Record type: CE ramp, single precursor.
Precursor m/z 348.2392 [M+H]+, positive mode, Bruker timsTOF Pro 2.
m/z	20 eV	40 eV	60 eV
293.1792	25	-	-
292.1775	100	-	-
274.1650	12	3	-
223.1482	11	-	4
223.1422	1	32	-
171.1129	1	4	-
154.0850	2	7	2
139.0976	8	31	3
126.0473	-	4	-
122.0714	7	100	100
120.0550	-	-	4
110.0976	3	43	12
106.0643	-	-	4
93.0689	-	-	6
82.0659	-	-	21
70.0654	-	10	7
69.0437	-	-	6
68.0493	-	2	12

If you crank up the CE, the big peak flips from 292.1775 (C14H22N5O2+) to 122.0714 (C6H8N3+).
1. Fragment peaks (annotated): 292.1775 C14H22N5O2+, 274.1650 C14H20N5O+, 122.0714 C6H8N3+, 110.0976 C7H12N+, 82.0659 C5H8N+, 70.0654 C4H8N+, 68.0493 C4H6N+
2. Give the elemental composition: C18H29N5O2
3. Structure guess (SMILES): C12CCC(CC(NC3CCCn4ncnc43)C1)N2C(=O)OC(C)(C)C
